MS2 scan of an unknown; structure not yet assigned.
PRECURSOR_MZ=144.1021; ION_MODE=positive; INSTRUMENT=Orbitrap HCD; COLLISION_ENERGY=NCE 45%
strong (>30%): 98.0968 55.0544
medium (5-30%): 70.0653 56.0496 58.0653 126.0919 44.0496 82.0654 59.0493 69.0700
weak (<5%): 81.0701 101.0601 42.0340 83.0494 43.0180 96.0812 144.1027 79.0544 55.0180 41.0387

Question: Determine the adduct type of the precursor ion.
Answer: [M+H]+
Question: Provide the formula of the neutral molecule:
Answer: C7H13NO2
Question: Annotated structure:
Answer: C(=O)(O)C1CCCNC1C
